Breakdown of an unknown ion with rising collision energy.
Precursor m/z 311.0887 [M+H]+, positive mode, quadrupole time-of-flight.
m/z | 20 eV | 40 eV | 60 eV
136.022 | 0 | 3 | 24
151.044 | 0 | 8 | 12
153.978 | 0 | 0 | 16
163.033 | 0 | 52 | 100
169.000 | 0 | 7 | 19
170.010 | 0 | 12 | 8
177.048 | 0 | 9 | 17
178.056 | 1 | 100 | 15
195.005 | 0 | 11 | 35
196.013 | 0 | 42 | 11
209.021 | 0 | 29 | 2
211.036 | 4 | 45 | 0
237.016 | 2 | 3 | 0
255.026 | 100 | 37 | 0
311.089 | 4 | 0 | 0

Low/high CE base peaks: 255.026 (C10H11N2O2S2+) / 163.033 (C8H7N2S+).
1. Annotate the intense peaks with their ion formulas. 255.026 C10H11N2O2S2+; 211.036 C9H11N2S2+; 209.021 C9H9N2S2+; 196.013 C8H8N2S2+; 195.005 C8H7N2S2+; 163.033 C8H7N2S+
2. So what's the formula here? C14H18N2O2S2
3. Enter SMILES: Cc1sc2ncnc(SCC(=O)OC(C)(C)C)c2c1C
